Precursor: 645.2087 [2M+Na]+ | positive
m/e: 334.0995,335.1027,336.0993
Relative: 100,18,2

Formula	C17H17N3OS
Rdbe	11
Instrument	Bruker timsTOF Pro 2
Collision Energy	20 eV
Ccs	243.1
